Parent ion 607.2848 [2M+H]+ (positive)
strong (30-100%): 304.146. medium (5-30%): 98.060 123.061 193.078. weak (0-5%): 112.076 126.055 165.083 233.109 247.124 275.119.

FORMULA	C16H18FN3O2
PRECURSOR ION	C32H37F2N6O4+
GROUPS	lactam; benzene ring; aryl fluoride
SMILES	Cc1cccc(Cc2noc(C3(C)CCC(=O)NC3)n2)c1F
NAME	5-{3-[(2-fluoro-3-methylphenyl)methyl]-1,2,4-oxadiazol-5-yl}-5-methylpiperidin-2-one
INSTRUMENT	Bruker timsTOF Pro 2
COLLISION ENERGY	20/40/60 eV combined
CCS	226.7
